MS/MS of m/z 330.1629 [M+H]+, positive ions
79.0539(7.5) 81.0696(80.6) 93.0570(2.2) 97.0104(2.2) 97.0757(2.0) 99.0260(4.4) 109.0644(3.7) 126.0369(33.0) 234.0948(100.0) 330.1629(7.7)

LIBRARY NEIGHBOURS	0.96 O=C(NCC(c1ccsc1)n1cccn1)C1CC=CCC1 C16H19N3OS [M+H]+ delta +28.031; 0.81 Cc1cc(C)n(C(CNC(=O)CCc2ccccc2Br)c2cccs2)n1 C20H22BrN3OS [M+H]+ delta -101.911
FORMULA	C18H23N3OS
RDBE	9
GROUPS	amide, thiophene, pyrazole
SMILES	Cc1cc(C)n(C(CNC(=O)C2CC=CCC2)c2cccs2)n1
INSTRUMENT	Orbitrap ID-X
COLLISION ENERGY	stepped or merged NCE 15/20/60
